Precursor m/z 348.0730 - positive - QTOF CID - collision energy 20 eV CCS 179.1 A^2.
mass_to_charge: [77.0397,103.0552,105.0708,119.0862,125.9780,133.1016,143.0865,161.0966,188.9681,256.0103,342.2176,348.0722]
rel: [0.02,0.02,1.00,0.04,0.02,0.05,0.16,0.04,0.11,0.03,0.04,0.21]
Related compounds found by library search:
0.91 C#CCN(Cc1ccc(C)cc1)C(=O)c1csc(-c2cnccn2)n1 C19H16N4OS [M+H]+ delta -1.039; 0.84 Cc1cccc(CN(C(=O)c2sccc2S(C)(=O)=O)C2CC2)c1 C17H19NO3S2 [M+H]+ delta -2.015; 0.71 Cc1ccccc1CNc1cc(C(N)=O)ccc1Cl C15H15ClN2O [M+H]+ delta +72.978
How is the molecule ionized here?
[M+H]+
Chemical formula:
C17H17NO3S2
Key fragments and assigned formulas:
188.9681 C6H5O3S2+, 143.0865 C11H11+, 119.0862 C9H11+, 105.0708 C8H9+
Structure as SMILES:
c1(C(=O)N(CC#C)Cc2ccc(C)cc2)sccc1S(C)(=O)=O
